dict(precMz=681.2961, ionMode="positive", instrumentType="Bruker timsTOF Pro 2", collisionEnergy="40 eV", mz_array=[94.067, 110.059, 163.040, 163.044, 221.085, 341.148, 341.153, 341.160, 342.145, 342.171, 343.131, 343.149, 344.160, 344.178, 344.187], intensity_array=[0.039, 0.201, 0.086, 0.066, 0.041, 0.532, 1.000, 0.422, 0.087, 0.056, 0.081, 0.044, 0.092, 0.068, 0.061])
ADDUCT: [2M+H]+
NEUTRAL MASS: 340.1457
FORMULA: C16H24N2O4S
RDBE: 6
SMILES: Cc1ccc(OC2CCN(S(=O)(=O)CCC3CCCO3)C2)cn1
NAME: 2-methyl-5-({1-[2-(oxolan-2-yl)ethanesulfonyl]pyrrolidin-3-yl}oxy)pyridine
